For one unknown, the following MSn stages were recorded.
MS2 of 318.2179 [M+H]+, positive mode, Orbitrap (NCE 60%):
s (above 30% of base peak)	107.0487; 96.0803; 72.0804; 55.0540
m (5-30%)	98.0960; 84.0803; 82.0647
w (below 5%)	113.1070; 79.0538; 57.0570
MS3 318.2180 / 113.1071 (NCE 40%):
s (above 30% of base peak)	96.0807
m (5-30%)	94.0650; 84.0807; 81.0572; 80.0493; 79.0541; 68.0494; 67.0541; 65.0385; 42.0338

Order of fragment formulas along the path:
C18H28N3O2+, minus C12H15NO2 gives C6H13N2+
Q: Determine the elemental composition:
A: C18H27N3O2
Q: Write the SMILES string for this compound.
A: C1CN(C(=O)C(N)C(C)C)CCC12CNCc1ccccc1O2
